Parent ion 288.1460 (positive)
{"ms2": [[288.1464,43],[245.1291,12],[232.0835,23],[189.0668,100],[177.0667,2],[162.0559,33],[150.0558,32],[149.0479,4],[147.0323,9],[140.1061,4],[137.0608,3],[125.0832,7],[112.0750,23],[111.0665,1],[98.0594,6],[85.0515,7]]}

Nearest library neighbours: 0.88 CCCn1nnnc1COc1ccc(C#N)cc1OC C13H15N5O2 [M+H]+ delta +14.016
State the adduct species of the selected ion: [M+H]+
Exact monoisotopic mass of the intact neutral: 287.1382
Empirical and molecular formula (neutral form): C14H17N5O2
Neutral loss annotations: C4H8 (butene) to 232.0835
Any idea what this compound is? 4-[(1-butyl-1H-1,2,3,4-tetrazol-5-yl)methoxy]-3-methoxybenzonitrile
Structure, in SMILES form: CCCCn1nnnc1COc1ccc(C#N)cc1OC
Instrument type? Bruker timsTOF Pro 2
Collision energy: 20 eV
Collision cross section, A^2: 171.3
